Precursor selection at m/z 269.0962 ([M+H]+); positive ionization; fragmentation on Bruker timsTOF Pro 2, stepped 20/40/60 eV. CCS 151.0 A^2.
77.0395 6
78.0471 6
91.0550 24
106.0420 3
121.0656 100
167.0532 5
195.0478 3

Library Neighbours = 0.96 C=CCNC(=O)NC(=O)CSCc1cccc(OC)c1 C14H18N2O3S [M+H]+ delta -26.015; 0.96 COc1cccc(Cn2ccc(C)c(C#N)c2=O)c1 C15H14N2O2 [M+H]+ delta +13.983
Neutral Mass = 268.0882
Formula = C12H16N2O3S
Smiles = c1c(CSCC(=O)NC(=O)NC)cccc1OC
